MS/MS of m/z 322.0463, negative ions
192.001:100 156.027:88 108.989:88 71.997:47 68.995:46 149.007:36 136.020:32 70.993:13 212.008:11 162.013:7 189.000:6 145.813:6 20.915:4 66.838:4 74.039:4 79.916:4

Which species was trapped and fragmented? [M-H]-. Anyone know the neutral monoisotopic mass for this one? 323.0536. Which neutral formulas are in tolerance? C13H13ClF3NO3 (-0.1 ppm), C7H19FN3O4PS2 (-0.9 ppm), C6H19Cl2N7S2 (+4.8 ppm), C8H13F4N3O4S (-8.4 ppm); 81 CHNOPSFCl formulas within 10 ppm. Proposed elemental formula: C13H13ClF3NO3. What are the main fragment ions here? 212.008 C10H5ClF2N-; 156.027 C4H5F3NO2-; 108.989 C3F3O-; 68.995 CF3-. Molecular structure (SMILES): CCOC(=O)C(NC(=O)CC(F)(F)F)c1ccc(Cl)cc1. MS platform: Bruker timsTOF Pro 2. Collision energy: 60 eV. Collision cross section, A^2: 187.4.
